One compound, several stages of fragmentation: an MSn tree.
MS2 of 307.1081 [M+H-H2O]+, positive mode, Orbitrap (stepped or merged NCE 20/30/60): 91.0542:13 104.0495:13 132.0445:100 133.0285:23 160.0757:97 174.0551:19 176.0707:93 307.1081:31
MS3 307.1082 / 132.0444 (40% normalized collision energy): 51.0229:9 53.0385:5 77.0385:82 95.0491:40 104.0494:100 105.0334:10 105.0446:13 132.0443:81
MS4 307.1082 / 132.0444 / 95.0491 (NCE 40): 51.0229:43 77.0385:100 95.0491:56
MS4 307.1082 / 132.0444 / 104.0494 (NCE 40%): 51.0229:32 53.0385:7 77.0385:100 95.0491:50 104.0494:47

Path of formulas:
C18H15N2O3+, minus C10H9NO2 gives C8H6NO+, minus CO gives C7H6N+
Q: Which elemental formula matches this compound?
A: C18H16N2O4
Q: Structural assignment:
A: O=C1c2ccccc2C(O)N1CCN1C(=O)c2ccccc2C1O
